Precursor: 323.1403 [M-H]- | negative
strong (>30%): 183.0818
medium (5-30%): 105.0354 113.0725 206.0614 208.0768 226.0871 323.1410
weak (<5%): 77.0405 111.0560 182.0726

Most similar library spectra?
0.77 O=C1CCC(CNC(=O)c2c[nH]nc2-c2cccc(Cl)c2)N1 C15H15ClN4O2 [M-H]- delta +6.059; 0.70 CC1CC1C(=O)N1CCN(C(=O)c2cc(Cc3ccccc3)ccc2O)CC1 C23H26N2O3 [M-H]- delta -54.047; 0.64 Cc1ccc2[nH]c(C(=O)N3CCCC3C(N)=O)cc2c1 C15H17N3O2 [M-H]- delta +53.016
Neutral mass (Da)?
324.1474
Which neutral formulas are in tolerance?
C19H20N2O3 (+0.6 ppm), C17H22F2N2S (+1.2 ppm), C14H20F4N2O2 (+4.6 ppm), C12H25N2O6P (+7.9 ppm), C15H26ClFO4 (-8.6 ppm); 44 CHNOPSFCl formulas within 10 ppm
Elemental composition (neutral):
C19H20N2O3
What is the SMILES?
c1cccc(Cc2ccc(O)c(C(=O)NC3CCC(=O)NC3)c2)c1
MS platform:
Bruker timsTOF Pro 2
Collision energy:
40 eV
CCS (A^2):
188.2
